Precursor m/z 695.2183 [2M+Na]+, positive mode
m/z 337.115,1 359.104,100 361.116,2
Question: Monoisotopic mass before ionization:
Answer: 336.1144
Question: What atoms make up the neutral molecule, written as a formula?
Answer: C16H20N2O4S
Question: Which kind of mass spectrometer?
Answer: Bruker timsTOF Pro 2
Question: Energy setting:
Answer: 20 eV
Question: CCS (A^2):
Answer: 262.8
